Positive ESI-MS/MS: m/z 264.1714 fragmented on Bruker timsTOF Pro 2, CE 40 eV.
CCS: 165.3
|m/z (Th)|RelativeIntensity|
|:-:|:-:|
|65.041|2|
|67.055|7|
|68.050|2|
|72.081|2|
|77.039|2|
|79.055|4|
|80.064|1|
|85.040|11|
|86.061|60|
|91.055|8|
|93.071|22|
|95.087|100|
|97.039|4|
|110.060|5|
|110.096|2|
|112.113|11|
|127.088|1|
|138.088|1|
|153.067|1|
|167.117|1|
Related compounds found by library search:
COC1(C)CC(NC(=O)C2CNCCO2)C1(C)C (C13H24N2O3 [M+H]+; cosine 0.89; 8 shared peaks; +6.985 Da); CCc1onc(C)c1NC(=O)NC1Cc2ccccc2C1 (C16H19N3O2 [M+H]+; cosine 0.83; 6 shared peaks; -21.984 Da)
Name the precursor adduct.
[M+H-H2O]+
Which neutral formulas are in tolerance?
C14H23N3O3 (+2.7 ppm), C12H28NO4P (-3.2 ppm), C12H25F2N3S (+3.4 ppm), C13H28ClNO3 (-3.9 ppm), C11H27N3O3S (-9.3 ppm); 11 CHNOPSFCl formulas within 10 ppm
Candidate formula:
C14H23N3O3
Exercise: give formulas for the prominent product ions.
112.113 C7H14N+; 110.060 C6H8NO+; 95.087 C7H11+; 93.071 C7H9+; 91.055 C7H7+; 86.061 C4H8NO+; 85.040 C3H5N2O+; 67.055 C5H7+
Rings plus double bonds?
5
Give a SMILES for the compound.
CCc1onc(C)c1NC(=O)NCC1(O)CCCCC1
Molecule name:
3-(5-ethyl-3-methyl-1,2-oxazol-4-yl)-1-[(1-hydroxycyclohexyl)methyl]urea
